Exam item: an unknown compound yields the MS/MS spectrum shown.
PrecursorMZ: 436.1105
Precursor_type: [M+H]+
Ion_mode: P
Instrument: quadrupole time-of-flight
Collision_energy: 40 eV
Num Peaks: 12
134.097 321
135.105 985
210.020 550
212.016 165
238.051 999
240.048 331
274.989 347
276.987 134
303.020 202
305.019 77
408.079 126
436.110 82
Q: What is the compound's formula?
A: C20H22ClN3O4S
Q: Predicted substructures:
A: ester; aniline nitrogen; sulfonamide; benzene ring; pyridine; aryl chloride
Q: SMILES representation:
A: N(C)(c1cc(C)cc(C)c1)S(=O)(=O)c1cnc2c(Cl)c(C(=O)OCC)n(C)c2c1
